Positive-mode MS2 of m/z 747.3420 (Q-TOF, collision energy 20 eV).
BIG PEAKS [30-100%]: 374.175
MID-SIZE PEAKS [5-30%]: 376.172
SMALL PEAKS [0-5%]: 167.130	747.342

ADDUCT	[2M+H]+
FORMULA	C19H24ClN5O
GROUPS	urea, benzene ring, aryl chloride
SMILES	CC(NC(=O)NC1CCCc2ccc(Cl)cc21)c1nnc2n1CCCC2
